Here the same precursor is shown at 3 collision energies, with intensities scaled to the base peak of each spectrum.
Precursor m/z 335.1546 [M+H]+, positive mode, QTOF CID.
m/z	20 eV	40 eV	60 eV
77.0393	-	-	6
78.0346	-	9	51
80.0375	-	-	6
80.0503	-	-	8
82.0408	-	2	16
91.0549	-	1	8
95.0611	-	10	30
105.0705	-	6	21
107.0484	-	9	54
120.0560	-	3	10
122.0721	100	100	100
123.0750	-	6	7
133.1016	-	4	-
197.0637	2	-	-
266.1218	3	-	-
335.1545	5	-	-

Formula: C16H22N4O2S
Smiles: CCc1ccc(S(=O)(=O)NC2(c3nnc[nH]3)CCC2)cc1CC
